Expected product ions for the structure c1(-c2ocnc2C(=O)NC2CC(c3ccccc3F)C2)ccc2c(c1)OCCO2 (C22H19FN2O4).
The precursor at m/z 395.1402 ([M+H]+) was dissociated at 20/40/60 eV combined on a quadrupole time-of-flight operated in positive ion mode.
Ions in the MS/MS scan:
- strong (30-100%): 230.0457	395.1402	174.0560
- medium (5-30%): 202.0508	147.0460	149.0770	163.0399	109.0456	148.0426	247.0723
- weak (0-5%): 220.0614	134.0534
CCS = 193.6
